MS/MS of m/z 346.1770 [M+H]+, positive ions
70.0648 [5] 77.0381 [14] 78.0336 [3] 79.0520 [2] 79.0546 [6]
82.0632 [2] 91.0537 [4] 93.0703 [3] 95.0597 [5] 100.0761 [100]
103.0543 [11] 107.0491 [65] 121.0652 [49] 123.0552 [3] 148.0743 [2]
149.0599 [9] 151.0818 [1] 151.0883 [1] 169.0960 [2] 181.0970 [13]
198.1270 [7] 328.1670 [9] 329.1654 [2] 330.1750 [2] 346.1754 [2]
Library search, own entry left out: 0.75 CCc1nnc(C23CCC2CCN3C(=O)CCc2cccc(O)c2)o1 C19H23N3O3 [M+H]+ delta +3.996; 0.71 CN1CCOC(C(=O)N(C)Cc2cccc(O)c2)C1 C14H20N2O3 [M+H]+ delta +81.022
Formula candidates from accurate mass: C19H19N7 (-1.4 ppm), C18H23N3O4 (+2.5 ppm), C18H23F4NO (-5.4 ppm), C11H28FN5O2S2 (+8.3 ppm), C12H28ClN3O6 (+8.9 ppm); 48 CHNOPSFCl formulas within 10 ppm
So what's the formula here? C18H23N3O4
Do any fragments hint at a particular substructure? 77.0381 = phenyl
Predicted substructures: amide; phenol; benzene ring
Assigned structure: CCc1noc(C2(NC(=O)CCc3ccccc3O)CCOCC2)n1
Give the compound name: N-[4-(3-ethyl-1,2,4-oxadiazol-5-yl)oxan-4-yl]-3-(2-hydroxyphenyl)propanamide
Instrument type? Bruker timsTOF Pro 2
Which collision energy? stepped 20/40/60 eV
CCS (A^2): 175.7
